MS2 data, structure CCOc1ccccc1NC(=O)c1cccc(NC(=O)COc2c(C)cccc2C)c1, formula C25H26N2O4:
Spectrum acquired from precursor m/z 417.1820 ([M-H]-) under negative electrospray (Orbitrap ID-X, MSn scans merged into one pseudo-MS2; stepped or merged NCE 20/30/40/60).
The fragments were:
121.066 100 C8H9O-
331.145 94 C21H19N2O2-
134.025 93 C7H4NO2-
359.176 82 C23H23N2O2-
256.097 38
417.182 28 C25H25N2O4-
313.134 18 C21H17N2O-
41.998 16 CNO-
108.045 15 C6H6NO-
210.056 14 C13H8NO2-
184.053 11
183.045 11
228.066 11
92.027 10 C6H4O-
329.129 9 C21H17N2O2-
295.108 9 C17H15N2O3-
